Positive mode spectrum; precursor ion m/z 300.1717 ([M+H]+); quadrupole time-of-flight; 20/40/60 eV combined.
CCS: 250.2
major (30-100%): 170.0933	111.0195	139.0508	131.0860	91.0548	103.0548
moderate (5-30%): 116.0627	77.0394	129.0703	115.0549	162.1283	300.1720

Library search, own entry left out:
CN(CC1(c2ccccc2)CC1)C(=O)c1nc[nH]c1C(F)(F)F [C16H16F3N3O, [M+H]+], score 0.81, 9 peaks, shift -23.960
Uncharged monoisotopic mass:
299.1634
Give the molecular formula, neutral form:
C17H21N3O2
Composition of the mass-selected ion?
C17H22N3O2+
Determine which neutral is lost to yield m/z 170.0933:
C10H10
Do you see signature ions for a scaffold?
77.0394 = phenyl
Give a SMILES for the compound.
CCOc1cc(C(=O)N(C)CC2(c3ccccc3)CC2)n[nH]1
